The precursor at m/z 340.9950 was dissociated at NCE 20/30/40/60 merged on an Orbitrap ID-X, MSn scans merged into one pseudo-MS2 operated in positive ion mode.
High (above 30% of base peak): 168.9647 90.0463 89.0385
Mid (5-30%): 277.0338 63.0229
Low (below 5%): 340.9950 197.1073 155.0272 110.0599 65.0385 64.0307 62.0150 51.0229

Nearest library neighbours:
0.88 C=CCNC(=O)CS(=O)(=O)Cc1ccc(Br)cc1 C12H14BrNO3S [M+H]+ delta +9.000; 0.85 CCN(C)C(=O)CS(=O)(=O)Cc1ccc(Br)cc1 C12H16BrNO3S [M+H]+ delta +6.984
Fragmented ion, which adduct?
[M+H]+
What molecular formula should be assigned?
C13H13BrN2O2S
Best-matching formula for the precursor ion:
C13H14BrN2O2S+
Enter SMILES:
Cc1ccc(NS(=O)(=O)Cc2ccc(Br)cc2)nc1
